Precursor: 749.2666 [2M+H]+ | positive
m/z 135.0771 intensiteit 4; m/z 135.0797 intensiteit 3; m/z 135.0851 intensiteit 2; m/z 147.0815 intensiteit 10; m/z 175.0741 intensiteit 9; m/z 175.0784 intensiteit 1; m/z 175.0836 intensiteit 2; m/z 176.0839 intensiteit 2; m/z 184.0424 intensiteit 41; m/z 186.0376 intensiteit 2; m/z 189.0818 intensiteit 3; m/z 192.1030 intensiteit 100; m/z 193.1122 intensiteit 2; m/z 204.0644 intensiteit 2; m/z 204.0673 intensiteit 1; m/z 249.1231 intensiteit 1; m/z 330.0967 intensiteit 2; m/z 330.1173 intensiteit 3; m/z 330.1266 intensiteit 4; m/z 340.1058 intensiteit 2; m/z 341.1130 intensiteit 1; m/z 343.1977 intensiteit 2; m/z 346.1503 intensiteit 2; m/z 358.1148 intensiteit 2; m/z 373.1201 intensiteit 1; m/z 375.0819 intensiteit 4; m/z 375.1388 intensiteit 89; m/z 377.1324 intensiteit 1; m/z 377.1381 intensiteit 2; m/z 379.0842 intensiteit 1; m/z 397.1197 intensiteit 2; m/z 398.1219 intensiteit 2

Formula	C19H22N2O4S
Fragments	192.1030 C11H14NO2+; 184.0424 C8H10NO2S+; 175.0741 C11H11O2+; 147.0815 C10H11O+
Name	2-(2,3-dihydro-1H-inden-5-yloxy)-N-[1-(3-sulfamoylphenyl)ethyl]acetamide
Smiles	CC(NC(=O)COc1ccc2c(c1)CCC2)c1cccc(S(N)(=O)=O)c1
Instrument	Bruker timsTOF Pro 2
Collision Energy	40 eV
Ccs	263.8
